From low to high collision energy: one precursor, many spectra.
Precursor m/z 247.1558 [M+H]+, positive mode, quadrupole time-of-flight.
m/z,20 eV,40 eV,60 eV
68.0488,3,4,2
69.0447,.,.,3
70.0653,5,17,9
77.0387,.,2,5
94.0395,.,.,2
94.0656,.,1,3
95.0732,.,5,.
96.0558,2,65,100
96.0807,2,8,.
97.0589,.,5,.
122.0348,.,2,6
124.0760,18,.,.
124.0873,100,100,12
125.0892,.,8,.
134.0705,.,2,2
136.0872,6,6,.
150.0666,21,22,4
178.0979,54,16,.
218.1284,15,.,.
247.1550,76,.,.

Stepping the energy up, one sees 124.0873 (C6H10N3+) lose its lead to 96.0558 (C4H6N3+).
FORMULA: C13H18N4O
NAME: 1-{4H,5H,6H,7H-pyrazolo[1,5-a]pyrimidine-4-carbonyl}-5-azaspiro[2.4]heptane
SMILES: O=C(C1CC12CCNC2)N1CCCn2nccc21
